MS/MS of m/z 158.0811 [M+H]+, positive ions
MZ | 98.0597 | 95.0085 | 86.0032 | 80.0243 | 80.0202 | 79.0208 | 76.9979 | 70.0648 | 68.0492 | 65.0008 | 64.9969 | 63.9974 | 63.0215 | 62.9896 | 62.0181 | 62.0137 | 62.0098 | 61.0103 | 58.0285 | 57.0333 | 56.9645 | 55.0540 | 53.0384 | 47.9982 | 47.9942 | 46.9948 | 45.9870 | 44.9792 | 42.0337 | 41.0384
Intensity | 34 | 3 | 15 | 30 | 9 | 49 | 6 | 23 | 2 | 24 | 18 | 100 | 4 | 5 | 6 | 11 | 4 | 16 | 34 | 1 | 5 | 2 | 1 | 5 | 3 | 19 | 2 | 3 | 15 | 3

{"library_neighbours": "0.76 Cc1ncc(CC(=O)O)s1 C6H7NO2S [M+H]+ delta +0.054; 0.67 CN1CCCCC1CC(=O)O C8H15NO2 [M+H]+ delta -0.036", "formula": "C7H11NO3", "fragments": "98.0597 C5H8NO+, 70.0648 C4H8N+, 58.0285 C2H4NO+, 42.0337 C2H4N+, 41.0384 C3H5+", "neutral_losses": "C2H4O2 (acetic acid) to 98.0597", "groups": "carboxylic acid; lactam", "smiles": "CN1C(=O)CCC1CC(=O)O", "instrument": "Orbitrap ID-X", "collision_energy": "NCE 60%"}
